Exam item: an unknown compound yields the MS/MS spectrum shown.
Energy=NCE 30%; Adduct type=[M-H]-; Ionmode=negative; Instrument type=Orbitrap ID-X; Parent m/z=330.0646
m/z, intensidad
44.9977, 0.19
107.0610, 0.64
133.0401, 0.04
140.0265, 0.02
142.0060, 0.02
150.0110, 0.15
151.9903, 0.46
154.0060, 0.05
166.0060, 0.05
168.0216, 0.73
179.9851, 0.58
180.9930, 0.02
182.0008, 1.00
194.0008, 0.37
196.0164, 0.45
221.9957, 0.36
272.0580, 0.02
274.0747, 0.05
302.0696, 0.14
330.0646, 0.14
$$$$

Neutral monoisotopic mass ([M-H]-): 330.0646 + 1.0073 = 331.0719 Da
Formula: C16H14ClN3O3, -1.5 ppm, RDBE 11 (one of 36 candidates at 5 ppm).
Proposed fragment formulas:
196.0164 C9H7ClNO2-, loss of C7H6N2O
194.0008 C9H5ClNO2-, loss of C7H8N2O
182.0008 C8H5ClNO2-, loss of C8H8N2O
179.9851 C8H3ClNO2-, loss of C8H10N2O
168.0216 C8H7ClNO-, loss of C8H6N2O2
151.9903 C7H3ClNO-, loss of C9H10N2O2
107.0610 C6H7N2-, loss of C10H6ClNO3
It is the C16H14ClN3O3 compound drawn as Cc1ccncc1NC(=O)CN1C(=O)COc2ccc(Cl)cc21.
Remember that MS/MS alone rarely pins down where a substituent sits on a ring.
